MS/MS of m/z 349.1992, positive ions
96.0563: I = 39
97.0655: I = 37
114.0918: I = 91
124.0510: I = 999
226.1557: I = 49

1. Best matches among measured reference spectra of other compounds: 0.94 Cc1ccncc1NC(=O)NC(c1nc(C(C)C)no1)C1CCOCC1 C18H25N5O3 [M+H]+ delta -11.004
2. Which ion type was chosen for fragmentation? [M+H]+
3. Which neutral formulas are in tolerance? C18H27F3O3 (+2.0 ppm), C16H24N6O3 (+2.7 ppm), C10H26F2N6O5 (-3.9 ppm); 37 CHNOPSFCl formulas within 10 ppm
4. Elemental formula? C16H24N6O3
5. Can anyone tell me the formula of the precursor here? C16H25N6O3+
6. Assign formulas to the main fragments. 226.1557 C11H20N3O2+; 124.0510 C5H6N3O+; 114.0918 C6H12NO+; 97.0655 C6H9O+; 96.0563 C4H6N3+
7. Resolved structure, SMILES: CC(C)c1noc(C(NC(=O)Nc2ccnn2C)C2CCOCC2)n1
8. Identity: 3-(1-methyl-1H-pyrazol-5-yl)-1-[(oxan-4-yl)[3-(propan-2-yl)-1,2,4-oxadiazol-5-yl]methyl]urea
9. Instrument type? Bruker timsTOF Pro 2
10. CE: stepped 20/40/60 eV
11. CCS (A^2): 188.8
